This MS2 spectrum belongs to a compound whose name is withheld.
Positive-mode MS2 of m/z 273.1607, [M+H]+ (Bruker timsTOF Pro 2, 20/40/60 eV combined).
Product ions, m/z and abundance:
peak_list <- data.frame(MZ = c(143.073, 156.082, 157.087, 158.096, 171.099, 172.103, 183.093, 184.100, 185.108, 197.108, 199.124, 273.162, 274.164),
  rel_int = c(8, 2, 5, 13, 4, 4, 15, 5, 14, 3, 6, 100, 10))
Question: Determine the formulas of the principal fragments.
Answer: 199.124 C13H15N2+; 185.108 C12H13N2+; 183.093 C12H11N2+; 158.096 C11H12N+; 143.073 C10H9N+
Question: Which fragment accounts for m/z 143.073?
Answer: C10H9N+
Question: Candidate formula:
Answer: C16H20N2O2
Question: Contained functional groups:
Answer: alcohol; aniline nitrogen; benzene ring; pyridine; morpholine
Question: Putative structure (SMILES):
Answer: c1(C)nc2ccccc2c(N2CCOC(CO)C2)c1C
